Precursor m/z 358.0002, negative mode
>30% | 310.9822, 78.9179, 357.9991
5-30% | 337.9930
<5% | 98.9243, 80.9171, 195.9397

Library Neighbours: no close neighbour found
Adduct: [M-H]-
Formula: C16H11BrFN3O
Smiles: O=C(Nc1ccc(Br)cc1F)c1cccc(-n2cccn2)c1
Instrument: Bruker timsTOF Pro 2
Collision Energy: 20/40/60 eV combined
Ccs: 186.6
